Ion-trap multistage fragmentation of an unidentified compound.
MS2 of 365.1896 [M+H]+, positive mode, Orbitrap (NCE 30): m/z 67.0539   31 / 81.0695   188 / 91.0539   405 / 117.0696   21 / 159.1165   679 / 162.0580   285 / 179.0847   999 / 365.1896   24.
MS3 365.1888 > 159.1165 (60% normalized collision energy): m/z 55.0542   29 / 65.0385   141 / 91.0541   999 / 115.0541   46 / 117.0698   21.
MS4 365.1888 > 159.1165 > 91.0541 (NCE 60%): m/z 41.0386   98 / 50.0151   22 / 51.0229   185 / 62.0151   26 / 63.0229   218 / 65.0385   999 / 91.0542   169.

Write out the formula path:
C19H29N2O3S+ -(C7H14N2O3S)-> C12H15+ -(C5H8)-> C7H7+
{"formula": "C19H28N2O3S", "smiles": "CS(=O)(=O)N1CCCC1CNC(=O)C1CCC(c2ccccc2)CC1"}
